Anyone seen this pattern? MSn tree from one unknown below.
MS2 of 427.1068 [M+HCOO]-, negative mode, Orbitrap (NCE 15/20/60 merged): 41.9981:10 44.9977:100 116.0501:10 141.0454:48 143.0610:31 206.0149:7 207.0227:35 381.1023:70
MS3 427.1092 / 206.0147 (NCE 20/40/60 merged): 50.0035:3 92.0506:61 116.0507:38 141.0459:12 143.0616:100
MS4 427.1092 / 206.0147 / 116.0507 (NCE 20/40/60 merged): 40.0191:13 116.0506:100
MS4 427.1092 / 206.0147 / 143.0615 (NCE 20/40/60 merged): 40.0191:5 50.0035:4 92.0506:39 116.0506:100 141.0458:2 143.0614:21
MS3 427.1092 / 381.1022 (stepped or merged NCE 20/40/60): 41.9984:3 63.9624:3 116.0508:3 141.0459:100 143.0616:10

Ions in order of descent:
C20H19N4O5S-, minus C11H13N2O3 gives C9H6N2O2S-, minus CNO2S gives C8H6N-
C20H19N4O5S-, minus CH2O2 gives C19H17N4O3S-
FORMULA: C19H18N4O3S
SMILES: NC(=O)C1CCN(S(=O)(=O)c2cnn(-c3ccccc3)c2)c2ccccc21
